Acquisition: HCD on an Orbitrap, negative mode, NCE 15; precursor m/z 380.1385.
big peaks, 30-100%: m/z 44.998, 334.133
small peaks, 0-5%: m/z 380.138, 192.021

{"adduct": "[M+HCOO]-", "neutral_mass": "335.1401", "candidate_formulas": "C14H25NO6S (+0.1 ppm), C9H24Cl2FN7O (-0.1 ppm), C17H22ClN3O2 (+0.7 ppm); 23 CHNOPSFCl formulas within 5 ppm", "formula": "C17H22ClN3O2", "fragments": "334.133 C17H21ClN3O2-", "rdbe": "8", "smiles": "CC1CCCN(C(=O)NC2CC(=O)N(c3ccc(Cl)cc3)C2)C1"}
